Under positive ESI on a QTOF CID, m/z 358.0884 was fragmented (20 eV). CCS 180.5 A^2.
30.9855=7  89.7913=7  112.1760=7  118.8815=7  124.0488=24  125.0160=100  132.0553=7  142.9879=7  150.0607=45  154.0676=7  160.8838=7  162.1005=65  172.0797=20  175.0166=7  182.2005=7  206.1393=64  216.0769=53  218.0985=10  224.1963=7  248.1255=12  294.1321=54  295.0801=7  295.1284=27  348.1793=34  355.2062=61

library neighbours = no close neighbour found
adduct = [M+H]+
neutral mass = 357.0802
candidate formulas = C9H17ClF5N5S (-0.6 ppm), C13H14F2N5O3P (+2.5 ppm), C16H20ClNO4S (+2.7 ppm), C13H17FN5O2PS (-3.7 ppm), C11H14F3N3O7 (+7.7 ppm); 108 CHNOPSFCl formulas within 10 ppm
formula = C16H20ClNO4S
fragments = 295.1284 C15H21NO3S+, 172.0797 C8H14NOS+, 125.0160 C7H6Cl+
diagnostic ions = 125.0160 = chlorobenzyl
smiles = O=C(O)C1CC2CCCCC2N1S(=O)(=O)Cc1ccccc1Cl
name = 1-[(2-chlorophenyl)methanesulfonyl]-octahydro-1H-indole-2-carboxylic acid
